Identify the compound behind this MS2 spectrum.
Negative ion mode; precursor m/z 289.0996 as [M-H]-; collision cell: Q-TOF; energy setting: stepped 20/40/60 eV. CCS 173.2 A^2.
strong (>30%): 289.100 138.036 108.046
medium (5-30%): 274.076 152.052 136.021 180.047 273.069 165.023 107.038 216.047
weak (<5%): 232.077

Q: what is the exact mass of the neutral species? 290.1067. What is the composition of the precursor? C15H14FN2O3-. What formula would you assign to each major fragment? 274.076 C14H11FN2O3-, 273.069 C14H10FN2O3-, 180.047 C9H7FNO2-, 165.023 C8H4FNO2-, 152.052 C8H7FNO-, 138.036 C7H5FNO-, 136.021 C7H3FNO-, 108.046 C6H6NO-. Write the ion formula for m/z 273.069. C14H10FN2O3-. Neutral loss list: CH3 (a methyl radical) to 274.076. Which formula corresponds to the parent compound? C15H15FN2O3. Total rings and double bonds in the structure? 9. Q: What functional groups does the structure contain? amide; methoxy; benzene ring; pyridine; aryl fluoride. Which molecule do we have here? N-[(3-fluoro-4-methoxyphenyl)methyl]-1-methyl-6-oxo-1,6-dihydropyridine-3-carboxamide. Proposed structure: COc1ccc(CNC(=O)c2ccc(=O)n(C)c2)cc1F.
